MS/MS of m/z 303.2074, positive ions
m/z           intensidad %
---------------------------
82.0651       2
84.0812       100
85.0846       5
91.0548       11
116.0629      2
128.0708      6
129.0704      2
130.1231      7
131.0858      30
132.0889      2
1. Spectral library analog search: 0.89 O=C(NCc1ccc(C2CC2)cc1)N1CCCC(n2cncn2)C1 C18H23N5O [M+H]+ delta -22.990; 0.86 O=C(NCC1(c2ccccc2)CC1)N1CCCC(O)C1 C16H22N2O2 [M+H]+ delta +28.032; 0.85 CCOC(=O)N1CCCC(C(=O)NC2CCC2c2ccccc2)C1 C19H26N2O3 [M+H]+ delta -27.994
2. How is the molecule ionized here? [M+H]+
3. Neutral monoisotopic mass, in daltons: 302.1994
4. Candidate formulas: C15H27FN2O3 (-1.5 ppm), C18H26N2O2 (+2.3 ppm), C13H26F4N2O (+6.6 ppm), C13H24F2N6 (-9.7 ppm); 11 CHNOPSFCl formulas within 10 ppm
5. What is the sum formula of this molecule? C18H26N2O2
6. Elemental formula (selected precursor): C18H27N2O2+
7. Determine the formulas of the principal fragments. 131.0858 C10H11+, 130.1231 C7H16NO+, 128.0708 C6H10NO2+, 91.0548 C7H7+, 84.0812 C5H10N+
8. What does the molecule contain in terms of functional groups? urea, benzene ring, piperidine
9. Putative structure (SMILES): CCOC1CCN(C(=O)NC2CCc3ccccc3C2)CC1
10. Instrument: Bruker timsTOF Pro 2
11. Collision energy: 40 eV
12. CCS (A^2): 176.3
